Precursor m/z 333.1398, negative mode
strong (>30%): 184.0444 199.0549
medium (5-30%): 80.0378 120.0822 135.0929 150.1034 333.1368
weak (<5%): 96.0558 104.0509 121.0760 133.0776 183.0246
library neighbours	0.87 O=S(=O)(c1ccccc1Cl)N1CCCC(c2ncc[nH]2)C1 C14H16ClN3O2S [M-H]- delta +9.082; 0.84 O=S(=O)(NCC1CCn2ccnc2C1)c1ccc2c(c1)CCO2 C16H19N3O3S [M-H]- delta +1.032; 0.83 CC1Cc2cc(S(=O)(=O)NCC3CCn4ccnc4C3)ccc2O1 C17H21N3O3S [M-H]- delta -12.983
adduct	[M-H]-
candidate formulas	C16H22N4O2S (+2.2 ppm), C13H21ClF2N6 (-4.0 ppm), C12H22N4O7 (-5.3 ppm), C16H19FN4O3 (+8.9 ppm); 54 CHNOPSFCl formulas within 10 ppm
formula	C16H22N4O2S
groups	aniline nitrogen; sulfonamide; benzene ring; piperidine; imidazole
smiles	CN(C)c1cccc(S(=O)(=O)N2CCCC(c3ncc[nH]3)C2)c1
instrument	Bruker timsTOF Pro 2
collision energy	40 eV
ccs	175.8
